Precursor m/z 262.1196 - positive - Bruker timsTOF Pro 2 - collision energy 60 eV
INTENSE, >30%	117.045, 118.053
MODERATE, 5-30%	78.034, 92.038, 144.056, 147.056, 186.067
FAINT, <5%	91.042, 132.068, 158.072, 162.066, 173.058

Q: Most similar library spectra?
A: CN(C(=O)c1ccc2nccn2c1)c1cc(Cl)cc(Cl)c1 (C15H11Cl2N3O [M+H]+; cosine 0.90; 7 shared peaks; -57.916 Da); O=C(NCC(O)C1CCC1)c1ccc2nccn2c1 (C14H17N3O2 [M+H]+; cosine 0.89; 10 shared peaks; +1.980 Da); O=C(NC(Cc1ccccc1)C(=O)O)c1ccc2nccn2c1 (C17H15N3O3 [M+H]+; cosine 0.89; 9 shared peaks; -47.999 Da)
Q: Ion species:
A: [M+H]+
Q: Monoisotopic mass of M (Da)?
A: 261.1113
Q: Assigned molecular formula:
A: C13H15N3O3
Q: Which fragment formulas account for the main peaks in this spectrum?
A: 118.053 C7H6N2+; 117.045 C7H5N2+; 78.034 C5H4N+
Q: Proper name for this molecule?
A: (2S)-2-({imidazo[1,2-a]pyridin-6-yl}formamido)-3-methylbutanoic acid
Q: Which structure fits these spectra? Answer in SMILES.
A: CC(C)C(NC(=O)c1ccc2nccn2c1)C(=O)O
